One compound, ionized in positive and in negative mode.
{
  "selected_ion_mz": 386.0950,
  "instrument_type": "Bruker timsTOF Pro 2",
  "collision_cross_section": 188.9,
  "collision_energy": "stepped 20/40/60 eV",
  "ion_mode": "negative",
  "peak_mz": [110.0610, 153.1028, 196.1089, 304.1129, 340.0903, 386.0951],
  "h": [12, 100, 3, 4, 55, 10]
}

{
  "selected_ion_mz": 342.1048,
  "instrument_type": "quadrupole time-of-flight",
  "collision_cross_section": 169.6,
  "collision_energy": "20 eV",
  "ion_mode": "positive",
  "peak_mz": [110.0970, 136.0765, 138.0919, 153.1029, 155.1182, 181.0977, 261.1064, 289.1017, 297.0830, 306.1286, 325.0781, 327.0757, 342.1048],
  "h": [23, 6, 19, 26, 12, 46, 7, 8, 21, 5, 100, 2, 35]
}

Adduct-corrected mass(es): 341.0968 from 386.0950 as [M+HCOO]-; 341.0975 from 342.1048 as [M+H]+.
formula	C15H20ClN3O2S
fragments	from the [M+H]+ precursor, 325.0781 C15H18ClN2O2S+, 297.0830 C14H18ClN2OS+, 181.0977 C9H13N2O2+, 153.1029 C8H13N2O+, 110.0970 C7H12N+
smiles	NC(=O)C12CCCC1CN(C(=O)NCCc1ccc(Cl)s1)C2
